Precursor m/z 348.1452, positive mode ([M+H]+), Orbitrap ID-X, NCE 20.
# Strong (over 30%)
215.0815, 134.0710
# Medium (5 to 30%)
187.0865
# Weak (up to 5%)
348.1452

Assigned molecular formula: C19H17N5O2. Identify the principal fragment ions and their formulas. 215.0815 C12H11N2O2+; 187.0865 C11H11N2O+; 134.0710 C7H8N3+. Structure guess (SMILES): CCC(C(=O)Nc1nc2ccccc2[nH]1)n1cnc2ccccc2c1=O.
